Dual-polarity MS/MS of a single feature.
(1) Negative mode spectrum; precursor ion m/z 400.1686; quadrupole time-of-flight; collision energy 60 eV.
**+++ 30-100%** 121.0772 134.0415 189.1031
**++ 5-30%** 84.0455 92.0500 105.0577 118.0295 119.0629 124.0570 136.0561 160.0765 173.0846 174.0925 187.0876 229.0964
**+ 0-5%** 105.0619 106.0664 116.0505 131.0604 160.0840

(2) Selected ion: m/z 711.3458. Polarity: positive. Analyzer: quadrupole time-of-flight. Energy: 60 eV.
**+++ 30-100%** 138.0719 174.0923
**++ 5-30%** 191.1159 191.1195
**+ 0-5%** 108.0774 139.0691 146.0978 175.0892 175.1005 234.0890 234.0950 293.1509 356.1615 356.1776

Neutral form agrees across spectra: 355.1704 from 400.1686 as [M+HCOO]-, 355.1693 from 711.3458 as [2M+H]+.
1. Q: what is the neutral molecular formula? C20H22FN3O2
2. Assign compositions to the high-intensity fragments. from the [2M+H]+ precursor, 191.1159 C11H15N2O+; 138.0719 C8H9FN+
3. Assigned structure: Cc1cc(F)ccc1NCC(=O)NCc1cccc(NC(=O)C2CC2)c1
